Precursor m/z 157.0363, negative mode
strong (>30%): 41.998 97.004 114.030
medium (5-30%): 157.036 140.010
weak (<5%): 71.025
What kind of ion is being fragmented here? [M-H]-
Chemical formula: C4H6N4O3
Biosynthetic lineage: Alkaloids > Pseudoalkaloids > Purine alkaloids
Tentative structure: NC(=O)NC1NC(=O)NC1=O
Name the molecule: allantoin
Instrument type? Orbitrap ID-X
Energy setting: 15% (normalized)
